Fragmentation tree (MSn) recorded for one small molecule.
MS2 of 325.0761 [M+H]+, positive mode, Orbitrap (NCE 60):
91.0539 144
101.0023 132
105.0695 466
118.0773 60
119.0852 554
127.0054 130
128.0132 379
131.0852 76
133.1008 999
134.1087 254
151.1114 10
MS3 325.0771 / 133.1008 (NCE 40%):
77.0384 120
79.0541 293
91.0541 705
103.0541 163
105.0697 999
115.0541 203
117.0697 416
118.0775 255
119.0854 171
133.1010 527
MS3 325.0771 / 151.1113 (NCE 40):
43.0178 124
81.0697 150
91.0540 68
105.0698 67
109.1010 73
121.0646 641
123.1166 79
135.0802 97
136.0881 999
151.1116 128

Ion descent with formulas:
C15H18ClN2O2S+, minus C5H5ClN2O2S gives C10H13+
State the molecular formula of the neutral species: C15H17ClN2O2S. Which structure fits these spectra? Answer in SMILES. Cc1cc(C)c(C)c(S(=O)(=O)Nc2ccc(Cl)cn2)c1C.
